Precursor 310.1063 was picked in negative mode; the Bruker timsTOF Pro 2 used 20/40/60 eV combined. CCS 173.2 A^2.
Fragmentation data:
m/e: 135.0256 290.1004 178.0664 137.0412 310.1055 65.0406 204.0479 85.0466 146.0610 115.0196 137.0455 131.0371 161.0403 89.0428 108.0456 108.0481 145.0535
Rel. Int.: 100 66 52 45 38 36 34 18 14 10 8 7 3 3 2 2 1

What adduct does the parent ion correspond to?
[M-H]-
Monoisotopic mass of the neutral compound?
311.1133
What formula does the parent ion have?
C16H15F3NO2-
Identify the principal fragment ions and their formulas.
290.1004 C16H14F2NO2-, 204.0479 C11H7FNO2-, 178.0664 C13H8N-, 137.0412 C8H6FO-, 135.0256 C8H4FO-
Can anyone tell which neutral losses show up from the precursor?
FH (hydrogen fluoride) to 290.1004
Which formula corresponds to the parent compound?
C16H16F3NO2
Can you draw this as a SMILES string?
CC(NC(=O)CC1CC(F)(F)C1)c1cc2cc(F)ccc2o1
